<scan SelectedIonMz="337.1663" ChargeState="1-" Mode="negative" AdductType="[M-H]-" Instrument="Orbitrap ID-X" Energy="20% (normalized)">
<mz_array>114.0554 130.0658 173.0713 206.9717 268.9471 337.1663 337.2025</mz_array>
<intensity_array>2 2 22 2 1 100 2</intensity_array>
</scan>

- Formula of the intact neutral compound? C19H22N4O2
- Annotation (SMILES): c1nn(CCO)c2c1C(NC(=O)c1cc3cc(C)ccc3[nH]1)CCC2
